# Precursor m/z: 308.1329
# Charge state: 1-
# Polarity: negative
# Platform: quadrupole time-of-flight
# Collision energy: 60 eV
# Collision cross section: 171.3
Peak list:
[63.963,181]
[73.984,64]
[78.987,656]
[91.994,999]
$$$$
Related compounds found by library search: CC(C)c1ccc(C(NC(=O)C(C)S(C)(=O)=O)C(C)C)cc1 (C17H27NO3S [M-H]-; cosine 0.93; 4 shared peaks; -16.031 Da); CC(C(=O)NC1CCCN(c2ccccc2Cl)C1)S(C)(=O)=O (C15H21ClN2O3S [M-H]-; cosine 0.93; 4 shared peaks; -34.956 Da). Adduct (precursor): [M-H]-. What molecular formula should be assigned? C16H23NO3S. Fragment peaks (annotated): 91.994 C2H4O2S-, 78.987 CH3O2S-, 63.963 O2S-. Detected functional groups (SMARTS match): amide, sulfone, benzene ring. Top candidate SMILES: CC(C(=O)NC1CCCCC1c1ccccc1)S(C)(=O)=O. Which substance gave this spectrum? 2-methanesulfonyl-N-(2-phenylcyclohexyl)propanamide.
